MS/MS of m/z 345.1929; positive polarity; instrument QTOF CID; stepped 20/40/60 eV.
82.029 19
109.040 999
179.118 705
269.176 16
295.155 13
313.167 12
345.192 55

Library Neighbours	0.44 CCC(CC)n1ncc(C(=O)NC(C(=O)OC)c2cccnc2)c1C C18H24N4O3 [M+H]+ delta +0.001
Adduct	[M+H]+
Neutral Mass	344.1848
Formula	C18H24N4O3
Fragments	179.118 C10H15N2O+; 109.040 C5H5N2O+
Groups	ester; amide; methoxy; pyridine; pyrazole
Smiles	CCC(CC)n1ncc(C(=O)NC(C(=O)OC)c2ccccn2)c1C
